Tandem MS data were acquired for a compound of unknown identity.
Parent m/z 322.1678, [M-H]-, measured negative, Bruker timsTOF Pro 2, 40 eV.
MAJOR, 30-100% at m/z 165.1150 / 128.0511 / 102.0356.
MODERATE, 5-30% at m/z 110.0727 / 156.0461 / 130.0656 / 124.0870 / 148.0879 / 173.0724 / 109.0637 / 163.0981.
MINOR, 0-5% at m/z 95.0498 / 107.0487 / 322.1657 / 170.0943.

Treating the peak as [M-H]- leaves a neutral of 322.1678 + 1.0073 = 323.1751 Da.
23 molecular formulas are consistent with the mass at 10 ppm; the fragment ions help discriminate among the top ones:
C18H21N5O +1.4 ppm, 99%
C15H22FN5O2 -2.1 ppm, 100%
C16H26N3O2P -3.7 ppm, 100%
Coverage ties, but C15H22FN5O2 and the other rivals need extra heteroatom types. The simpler C18H21N5O is right (+1.4 ppm; RDBE 11).
Product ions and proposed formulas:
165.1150 C8H13N4-, loss of C10H7NO
156.0461 C10H6NO-, loss of C8H14N4
130.0656 C9H8N-, loss of C9H12N4O
128.0511 C9H6N-, loss of C9H14N4O
124.0870 C6H10N3-, loss of C12H10N2O
110.0727 C5H8N3-, loss of C13H12N2O
102.0356 C7H4N-, loss of C11H16N4O
So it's CCc1nnc2n1CC(NC(=O)CCc1ccc(C#N)cc1)CC2, which fits C18H21N5O.
